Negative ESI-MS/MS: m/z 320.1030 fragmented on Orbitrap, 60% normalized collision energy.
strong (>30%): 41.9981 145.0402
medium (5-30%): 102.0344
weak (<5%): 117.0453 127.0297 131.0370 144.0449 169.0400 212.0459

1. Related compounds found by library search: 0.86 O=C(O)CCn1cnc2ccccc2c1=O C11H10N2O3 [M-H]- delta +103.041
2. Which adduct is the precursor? [M-H]-
3. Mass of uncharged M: 321.1113
4. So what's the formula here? C18H15N3O3
5. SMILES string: O=C(NC1COc2ccccc2C1)c1n[nH]c(=O)c2ccccc12
6. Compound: N-(3,4-dihydro-2H-1-benzopyran-3-yl)-4-oxo-3,4-dihydrophthalazine-1-carboxamide
